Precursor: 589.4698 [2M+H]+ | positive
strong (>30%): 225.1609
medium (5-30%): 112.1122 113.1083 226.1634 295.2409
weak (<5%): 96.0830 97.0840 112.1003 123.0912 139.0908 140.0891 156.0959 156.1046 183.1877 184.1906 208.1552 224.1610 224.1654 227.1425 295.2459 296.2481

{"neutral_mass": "294.2307", "formula": "C17H30N2O2", "fragments": "225.1609 C12H21N2O2+, 113.1083 C6H13N2+, 112.1122 C7H14N+", "smiles": "CC(C)C1CC(N2CCCC2)CN1C(=O)CC1CCCO1", "instrument": "Bruker timsTOF Pro 2", "collision_energy": "60 eV", "ccs": "252.5"}
